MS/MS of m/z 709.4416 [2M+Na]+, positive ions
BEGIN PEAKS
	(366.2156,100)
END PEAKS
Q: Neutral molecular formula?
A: C20H29N3O2
Q: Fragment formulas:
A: 366.2156 C20H29N3NaO2+
Q: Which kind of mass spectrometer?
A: Bruker timsTOF Pro 2
Q: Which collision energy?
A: 20 eV
Q: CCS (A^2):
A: 275.2
